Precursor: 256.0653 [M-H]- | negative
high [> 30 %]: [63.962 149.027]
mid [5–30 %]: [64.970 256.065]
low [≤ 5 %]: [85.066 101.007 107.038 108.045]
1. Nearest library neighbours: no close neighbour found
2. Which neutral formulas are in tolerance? C10H13FN3O2P (-1.4 ppm), C11H15NO4S (+1.5 ppm), C12H11N5S (-3.7 ppm); 11 CHNOPSFCl formulas within 5 ppm
3. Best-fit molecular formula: C11H15NO4S
4. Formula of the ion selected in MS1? C11H14NO4S-
5. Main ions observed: 149.027 C5H9O3S-, 64.970 HO2S-, 63.962 O2S-
6. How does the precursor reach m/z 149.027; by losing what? C6H5NO
7. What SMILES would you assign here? c1cccc(NS(=O)(=O)CC2CCCO2)c1O
8. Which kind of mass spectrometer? Orbitrap ID-X, MSn scans merged into one pseudo-MS2
9. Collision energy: merged NCE 20/30/40/60
